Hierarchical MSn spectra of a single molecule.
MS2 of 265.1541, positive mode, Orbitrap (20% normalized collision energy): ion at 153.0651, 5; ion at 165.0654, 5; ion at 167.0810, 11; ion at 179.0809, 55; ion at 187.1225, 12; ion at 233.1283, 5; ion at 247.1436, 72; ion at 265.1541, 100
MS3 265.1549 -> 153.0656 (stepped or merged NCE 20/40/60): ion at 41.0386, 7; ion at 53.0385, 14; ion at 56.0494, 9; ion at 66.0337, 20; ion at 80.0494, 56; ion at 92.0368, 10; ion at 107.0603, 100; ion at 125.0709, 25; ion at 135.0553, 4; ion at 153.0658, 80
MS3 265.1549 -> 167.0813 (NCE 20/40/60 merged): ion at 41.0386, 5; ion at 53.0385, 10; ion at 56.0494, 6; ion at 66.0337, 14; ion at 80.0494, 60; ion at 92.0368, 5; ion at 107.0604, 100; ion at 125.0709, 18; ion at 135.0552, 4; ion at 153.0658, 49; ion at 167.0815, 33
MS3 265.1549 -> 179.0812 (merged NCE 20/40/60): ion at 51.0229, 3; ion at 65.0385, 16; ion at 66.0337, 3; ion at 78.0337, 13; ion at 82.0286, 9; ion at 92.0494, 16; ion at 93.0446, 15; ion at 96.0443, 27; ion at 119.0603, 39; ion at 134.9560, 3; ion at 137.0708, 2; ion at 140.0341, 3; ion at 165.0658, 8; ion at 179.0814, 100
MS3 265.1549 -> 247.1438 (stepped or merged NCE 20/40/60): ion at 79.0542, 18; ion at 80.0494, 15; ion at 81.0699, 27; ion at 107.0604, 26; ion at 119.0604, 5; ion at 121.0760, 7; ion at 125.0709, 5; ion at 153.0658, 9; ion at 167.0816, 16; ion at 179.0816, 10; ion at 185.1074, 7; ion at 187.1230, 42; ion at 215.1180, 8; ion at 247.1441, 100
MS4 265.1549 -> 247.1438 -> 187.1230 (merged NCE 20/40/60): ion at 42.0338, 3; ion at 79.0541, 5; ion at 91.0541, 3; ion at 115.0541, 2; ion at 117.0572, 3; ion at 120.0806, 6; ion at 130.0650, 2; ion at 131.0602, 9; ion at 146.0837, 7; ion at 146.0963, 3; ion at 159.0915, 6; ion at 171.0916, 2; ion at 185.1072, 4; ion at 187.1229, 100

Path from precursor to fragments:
C14H21N2O3+ -(C7H12O)-> C7H9N2O2+
C14H21N2O3+ -(C6H10O)-> C8H11N2O2+
C14H21N2O3+ -(C5H10O)-> C9H11N2O2+
C14H21N2O3+ -(H2O)-> C14H19N2O2+ -(C2H4O2)-> C12H15N2+
What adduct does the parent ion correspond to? [M+H]+. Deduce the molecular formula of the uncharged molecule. C14H20N2O3. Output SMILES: COC(=O)c1cccc(N(C)CC2CCCC2O)n1.
